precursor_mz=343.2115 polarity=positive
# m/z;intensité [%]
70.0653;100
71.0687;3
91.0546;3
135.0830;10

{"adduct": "[M+H]+", "formula": "C19H26N4O2", "smiles": "COc1ccc(CNC(=O)N2CCCC2c2c(C)n[nH]c2C)cc1C", "instrument": "Bruker timsTOF Pro 2", "collision_energy": "stepped 20/40/60 eV", "ccs": "210.7"}
